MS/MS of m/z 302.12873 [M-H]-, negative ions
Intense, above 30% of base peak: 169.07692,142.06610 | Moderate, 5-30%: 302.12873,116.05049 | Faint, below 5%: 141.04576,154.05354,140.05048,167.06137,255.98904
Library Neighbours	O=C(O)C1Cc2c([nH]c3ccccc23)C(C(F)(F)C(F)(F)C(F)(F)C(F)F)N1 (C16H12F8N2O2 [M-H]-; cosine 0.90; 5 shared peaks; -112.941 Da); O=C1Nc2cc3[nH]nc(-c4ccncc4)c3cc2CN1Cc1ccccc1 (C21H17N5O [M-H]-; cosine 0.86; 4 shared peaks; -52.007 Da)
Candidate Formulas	C14H17F4N3 (+0.5 ppm), C9H23F2N5S2 (-0.9 ppm), C19H17N3O (-3.8 ppm); 14 CHNOPSFCl formulas within 5 ppm
Formula	C19H17N3O
Rdbe	13
Class	Organoheterocyclic compounds > Indoles and derivatives > Pyridoindoles
Np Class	Alkaloids; Anthranilic acid alkaloids; Benzodiazepine alkaloids
Groups	lactam, aniline nitrogen, benzene ring, indole
Smiles	CN1c2ccccc2C(=O)N2CCc3c([nH]c4ccccc34)C21
Name	Evodiamine
Reported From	Tetradium ruticarpum, Zanthoxylum rhetsum
Instrument	Orbitrap ID-X, MSn scans merged into one pseudo-MS2
Collision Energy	merged NCE 20/40/45/60
